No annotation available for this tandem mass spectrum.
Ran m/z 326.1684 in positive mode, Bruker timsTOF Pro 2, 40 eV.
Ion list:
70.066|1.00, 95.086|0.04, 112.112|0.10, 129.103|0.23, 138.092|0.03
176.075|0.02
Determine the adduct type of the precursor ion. [M+H]+
What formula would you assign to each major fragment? 129.103 C6H13N2O+; 70.066 C4H8N+
Deduce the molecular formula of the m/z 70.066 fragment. C4H8N+
Do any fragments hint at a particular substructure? 70.066 = pyrrolinium (proline/pyrrolidine immonium)
Provide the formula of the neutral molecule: C16H21F2N3O2
Rings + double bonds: 7
Tentative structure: CNC(=O)C1CCCN1C(=O)NCC(C)c1ccc(F)c(F)c1
Compound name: N1-[2-(3,4-difluorophenyl)propyl]-N2-methylpyrrolidine-1,2-dicarboxamide
